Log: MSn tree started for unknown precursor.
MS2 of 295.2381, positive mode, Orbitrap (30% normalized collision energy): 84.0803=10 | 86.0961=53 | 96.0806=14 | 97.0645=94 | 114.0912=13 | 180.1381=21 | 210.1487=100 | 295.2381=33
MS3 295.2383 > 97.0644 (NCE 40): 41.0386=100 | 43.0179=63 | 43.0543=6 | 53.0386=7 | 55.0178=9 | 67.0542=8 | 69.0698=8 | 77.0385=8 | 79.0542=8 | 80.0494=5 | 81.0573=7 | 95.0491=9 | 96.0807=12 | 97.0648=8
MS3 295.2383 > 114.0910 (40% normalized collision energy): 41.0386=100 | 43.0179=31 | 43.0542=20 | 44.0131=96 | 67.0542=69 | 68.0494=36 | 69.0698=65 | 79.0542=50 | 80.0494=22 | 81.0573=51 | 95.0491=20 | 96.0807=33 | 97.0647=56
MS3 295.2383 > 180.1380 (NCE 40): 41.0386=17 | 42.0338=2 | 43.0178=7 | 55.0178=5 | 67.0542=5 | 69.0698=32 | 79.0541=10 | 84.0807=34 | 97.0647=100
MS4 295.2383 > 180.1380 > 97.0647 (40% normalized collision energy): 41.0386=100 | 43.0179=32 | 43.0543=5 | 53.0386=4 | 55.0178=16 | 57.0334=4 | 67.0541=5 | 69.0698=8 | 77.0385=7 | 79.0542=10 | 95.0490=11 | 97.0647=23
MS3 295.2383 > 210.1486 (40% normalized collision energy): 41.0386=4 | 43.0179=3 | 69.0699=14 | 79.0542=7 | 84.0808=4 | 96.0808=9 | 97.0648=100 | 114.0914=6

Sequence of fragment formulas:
C17H31N2O2+ -(C11H22N2O)-> C6H9O+
C17H31N2O2+ -(C11H19NO)-> C6H12NO+
C17H31N2O2+ -(C6H13NO)-> C11H18NO+ -(C5H9N)-> C6H9O+
C17H31N2O2+ -(C5H11N)-> C12H20NO2+
Adduct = [M+H]+
Formula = C17H30N2O2
Smiles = CC1(C)CC1C(=O)NCC1(N2CCCCC2)CCOCC1
